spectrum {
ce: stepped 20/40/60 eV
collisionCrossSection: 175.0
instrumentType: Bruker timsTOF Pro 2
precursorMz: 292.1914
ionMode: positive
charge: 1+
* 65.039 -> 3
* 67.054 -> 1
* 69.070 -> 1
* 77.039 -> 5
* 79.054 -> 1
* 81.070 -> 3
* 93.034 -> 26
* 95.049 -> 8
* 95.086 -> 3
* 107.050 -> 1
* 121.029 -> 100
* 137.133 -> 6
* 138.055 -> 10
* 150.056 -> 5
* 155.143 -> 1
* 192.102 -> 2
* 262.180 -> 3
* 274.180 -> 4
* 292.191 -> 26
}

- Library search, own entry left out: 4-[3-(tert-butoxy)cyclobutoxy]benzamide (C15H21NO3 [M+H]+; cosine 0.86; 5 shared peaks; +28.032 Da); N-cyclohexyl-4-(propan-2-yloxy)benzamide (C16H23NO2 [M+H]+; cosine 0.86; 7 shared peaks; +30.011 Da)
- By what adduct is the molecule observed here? [M+H]+
- Molecular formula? C17H25NO3
- Structure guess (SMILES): CC(C)(CNC(=O)c1cccc(O)c1)CC1CCOCC1
